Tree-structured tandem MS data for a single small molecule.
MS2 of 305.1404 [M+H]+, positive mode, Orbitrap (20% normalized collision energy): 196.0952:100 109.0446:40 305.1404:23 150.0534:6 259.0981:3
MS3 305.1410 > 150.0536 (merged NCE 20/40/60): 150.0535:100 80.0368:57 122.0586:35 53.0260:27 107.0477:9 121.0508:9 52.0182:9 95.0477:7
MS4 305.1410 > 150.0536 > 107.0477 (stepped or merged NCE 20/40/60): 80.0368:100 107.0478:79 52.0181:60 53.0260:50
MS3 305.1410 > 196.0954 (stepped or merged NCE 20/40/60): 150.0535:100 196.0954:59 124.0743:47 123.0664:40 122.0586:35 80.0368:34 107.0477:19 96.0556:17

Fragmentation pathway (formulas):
C15H18FN4O2+ -(C9H12FO)-> C6H6N4O+ -(CHNO)-> C5H5N3+
C15H18FN4O2+ -(C7H6F)-> C8H12N4O2+
{"formula": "C15H17FN4O2", "smiles": "CCOC(=O)Nc1ccc(NCc2ccc(F)cc2)nc1N", "name": "Flupirtine"}
